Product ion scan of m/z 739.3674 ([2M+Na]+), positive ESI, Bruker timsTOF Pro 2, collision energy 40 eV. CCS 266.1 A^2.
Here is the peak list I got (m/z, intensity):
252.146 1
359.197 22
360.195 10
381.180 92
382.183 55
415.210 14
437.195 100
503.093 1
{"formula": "C20H26N2O4"}
